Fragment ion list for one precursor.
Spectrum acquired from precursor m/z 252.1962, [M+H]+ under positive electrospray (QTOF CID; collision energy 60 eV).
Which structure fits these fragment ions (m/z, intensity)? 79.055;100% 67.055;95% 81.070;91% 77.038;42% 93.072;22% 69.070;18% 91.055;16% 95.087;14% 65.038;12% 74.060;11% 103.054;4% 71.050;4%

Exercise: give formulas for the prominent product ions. 95.087 C7H11+, 81.070 C6H9+, 79.055 C6H7+, 77.038 C6H5+, 74.060 C3H8NO+, 69.070 C5H9+, 67.055 C5H7+, 65.038 C5H5+. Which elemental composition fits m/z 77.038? C6H5+. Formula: C15H25NO2. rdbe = 4. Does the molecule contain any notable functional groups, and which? amide. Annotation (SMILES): CC(C)(C)C1CC(NC(=O)C2CC=CC2)CCO1. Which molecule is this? N-(2-tert-butyloxan-4-yl)cyclopent-3-ene-1-carboxamide.
